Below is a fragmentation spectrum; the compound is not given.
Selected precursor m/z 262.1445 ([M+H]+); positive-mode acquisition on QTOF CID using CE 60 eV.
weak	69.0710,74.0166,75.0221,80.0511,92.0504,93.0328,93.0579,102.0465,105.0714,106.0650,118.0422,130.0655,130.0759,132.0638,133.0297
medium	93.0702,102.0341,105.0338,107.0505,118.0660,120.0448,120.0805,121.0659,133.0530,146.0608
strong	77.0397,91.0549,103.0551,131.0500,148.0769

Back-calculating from [M+H]+, 262.1445 - 1.0073 yields a neutral mass of 261.1372 Da.
There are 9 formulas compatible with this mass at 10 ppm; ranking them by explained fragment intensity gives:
C15H19NO3 +2.8 ppm, 99%
C13H16FN5 -6.7 ppm, 91%
C8H16FN7O2 +8.7 ppm, 77%
C9H20N5O2P +6.7 ppm, 39%
Under C15H19NO3, m/z 121.0659 reads as C8H9O+; under C13H16FN5 it has no valid formula.
The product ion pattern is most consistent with C15H19NO3 (mass error +2.8 ppm, RDBE 7).
Interpreting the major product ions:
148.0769 C9H10NO+, loss of C6H10O2
146.0608 C9H8NO+, loss of C6H12O2
133.0530 C8H7NO+, loss of C7H13O2
131.0500 C9H7O+, loss of C6H13NO2
121.0659 C8H9O+, loss of C7H11NO2
120.0448 C7H6NO+, loss of C8H14O2
103.0551 C8H7+, loss of C7H13NO3
91.0549 C7H7+, loss of C8H13NO3; benzyl/tropylium
77.0397 C6H5+, loss of C9H15NO3; phenyl
Candidate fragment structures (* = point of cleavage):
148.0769 *C1c2ccccc2OCCN1*
146.0608 *C1c2ccccc2OCCN1*
121.0659 *CCOc1ccccc1*
77.0397 *c1ccccc1*
It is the C15H19NO3 compound drawn as CC(C)=CCN1CCOc2ccccc2C1C(=O)O.
